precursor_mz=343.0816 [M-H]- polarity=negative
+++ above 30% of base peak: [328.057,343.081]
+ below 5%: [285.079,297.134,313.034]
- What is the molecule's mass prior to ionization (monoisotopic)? 344.0896
- What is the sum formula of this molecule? C18H16O7
- Chemical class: Flavonoids / O-methylated flavonoids
- Classify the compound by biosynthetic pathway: Shikimates and Phenylpropanoids > Flavonoids
- Translate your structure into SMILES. COc1ccc(-c2cc(=O)c3c(O)c(OC)c(OC)cc3o2)cc1O
- Chemical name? Eupatorin
- Which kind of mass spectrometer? Orbitrap ID-X
- CE: 20% (normalized)
